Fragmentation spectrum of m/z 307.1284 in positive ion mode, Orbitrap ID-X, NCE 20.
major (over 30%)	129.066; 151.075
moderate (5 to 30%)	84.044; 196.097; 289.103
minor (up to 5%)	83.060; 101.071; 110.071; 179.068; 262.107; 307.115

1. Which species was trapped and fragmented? [M+H]+
2. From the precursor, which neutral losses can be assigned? CH3NO (formamide (or NH3 + CO)) to 262.107
3. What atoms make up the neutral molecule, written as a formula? C15H18N2O5
4. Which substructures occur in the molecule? amide; imide; methoxy; benzene ring
5. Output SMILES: COc1ccc(CC(=O)NC2CCC(=O)NC2=O)cc1OC
